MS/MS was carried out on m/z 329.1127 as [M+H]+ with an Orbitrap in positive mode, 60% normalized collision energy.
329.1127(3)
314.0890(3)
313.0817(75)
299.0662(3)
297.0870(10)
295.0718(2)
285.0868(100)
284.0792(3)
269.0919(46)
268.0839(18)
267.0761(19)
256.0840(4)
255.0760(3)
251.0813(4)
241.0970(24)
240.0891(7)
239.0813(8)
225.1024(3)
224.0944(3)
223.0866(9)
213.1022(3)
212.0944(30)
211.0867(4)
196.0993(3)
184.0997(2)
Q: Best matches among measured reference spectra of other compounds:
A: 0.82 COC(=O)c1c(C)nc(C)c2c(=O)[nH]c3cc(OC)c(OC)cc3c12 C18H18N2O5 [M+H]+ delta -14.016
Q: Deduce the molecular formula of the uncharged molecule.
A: C17H16N2O5
Q: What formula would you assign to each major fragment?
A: 313.0817 C16H13N2O5+; 297.0870 C16H13N2O4+; 285.0868 C15H13N2O4+; 269.0919 C15H13N2O3+; 268.0839 C15H12N2O3+; 267.0761 C15H11N2O3+; 241.0970 C14H13N2O2+; 223.0866 C14H11N2O+
Q: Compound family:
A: Diazanaphthalenes / Naphthyridines
Q: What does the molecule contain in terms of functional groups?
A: carboxylic acid; methoxy; benzene ring; pyridine
Q: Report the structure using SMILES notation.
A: COc1cc2nc(O)c3c(C)nc(C)c(C(=O)O)c3c2cc1OC
